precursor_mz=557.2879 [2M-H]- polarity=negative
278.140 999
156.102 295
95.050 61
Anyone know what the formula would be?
C15H21NO4
Q: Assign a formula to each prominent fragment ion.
278.140 C15H20NO4-, 156.102 C8H14NO2-, 95.050 C6H7O-
Groups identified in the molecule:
carboxylic acid; amide; furan
Deduced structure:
O=C(CCc1ccco1)NC1(C(=O)O)CCCCCC1
MS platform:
Bruker timsTOF Pro 2
Collision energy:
20/40/60 eV combined
Collision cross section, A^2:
238.3
